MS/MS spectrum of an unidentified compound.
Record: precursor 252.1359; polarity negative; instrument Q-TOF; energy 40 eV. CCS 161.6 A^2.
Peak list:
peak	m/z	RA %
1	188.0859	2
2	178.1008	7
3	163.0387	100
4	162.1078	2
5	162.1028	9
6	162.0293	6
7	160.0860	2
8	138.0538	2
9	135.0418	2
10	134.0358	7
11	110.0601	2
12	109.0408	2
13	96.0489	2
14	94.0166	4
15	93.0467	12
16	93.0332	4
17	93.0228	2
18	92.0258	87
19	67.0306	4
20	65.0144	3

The [M-H]- assignment implies a neutral mass of 252.1359 + 1.0073 = 253.1432 Da.
Formula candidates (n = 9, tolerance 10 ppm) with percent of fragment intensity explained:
C12H19N3O3 +2.1 ppm, 95%
C10H24NO4P -4.4 ppm, 48%
C11H24ClNO3 -5.1 ppm, 43%
C10H16FN7 -7.7 ppm, 54%
Fragment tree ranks C12H19N3O3 first (+2.1 ppm, RDBE 5).
Peak-by-peak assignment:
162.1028 C9H12N3-, loss of C3H6O3
162.0293 C7H4N3O2-, loss of C5H14O
134.0358 C6H4N3O-, loss of C6H14O2
94.0166 C4H2N2O-, loss of C8H16NO2
93.0332 C6H5O-, loss of C6H13N3O2
92.0258 C4H2N3-, loss of C8H16O3
67.0306 C3H3N2-, loss of C9H15NO3
65.0144 C3HN2-, loss of C9H17NO3
Cleavage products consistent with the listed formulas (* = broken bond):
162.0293 *C(=O)C(*)(C)NC(=O)c1cc[nH]n1
134.0358 *C(*)(C)NC(=O)c1cc[nH]n1
94.0166 *C(=O)c1cc[nH]n1
67.0306 *c1cc[nH]n1
Everything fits CCOC(=O)C(C)(NC(=O)c1cc[nH]n1)C(C)C, a C12H19N3O3 molecule.
Be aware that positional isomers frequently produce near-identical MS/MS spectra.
